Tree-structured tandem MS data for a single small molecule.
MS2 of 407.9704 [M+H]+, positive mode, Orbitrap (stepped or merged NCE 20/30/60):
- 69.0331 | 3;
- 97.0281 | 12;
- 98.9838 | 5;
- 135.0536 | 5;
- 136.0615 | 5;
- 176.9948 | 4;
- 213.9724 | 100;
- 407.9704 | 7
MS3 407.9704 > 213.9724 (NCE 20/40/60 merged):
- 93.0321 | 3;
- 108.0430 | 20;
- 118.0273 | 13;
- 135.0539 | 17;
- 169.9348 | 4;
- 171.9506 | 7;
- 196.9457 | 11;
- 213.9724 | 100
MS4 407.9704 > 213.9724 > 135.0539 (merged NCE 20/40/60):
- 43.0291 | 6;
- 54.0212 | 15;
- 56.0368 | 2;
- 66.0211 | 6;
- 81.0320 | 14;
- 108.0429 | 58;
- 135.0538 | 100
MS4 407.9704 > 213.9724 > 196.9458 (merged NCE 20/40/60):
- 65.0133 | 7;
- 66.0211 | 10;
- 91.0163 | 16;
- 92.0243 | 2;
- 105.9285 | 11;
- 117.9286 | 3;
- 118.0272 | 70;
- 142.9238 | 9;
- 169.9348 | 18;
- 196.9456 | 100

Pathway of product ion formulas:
C10H12BrN5O6P+ -(C5H7O6P)-> C5H5BrN5+ -(Br)-> C5H5N5+
C10H12BrN5O6P+ -(C5H7O6P)-> C5H5BrN5+ -(H3N)-> C5H2BrN4+
What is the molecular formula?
C10H11BrN5O6P
Based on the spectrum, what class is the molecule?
Nucleosides, nucleotides, and analogues > Purine nucleotides > Cyclic purine nucleotides
SMILES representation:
Nc1ncnc2c1nc(Br)n2C1OC2COP(=O)(O)OC2C1O
What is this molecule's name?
8-Br-cAMP
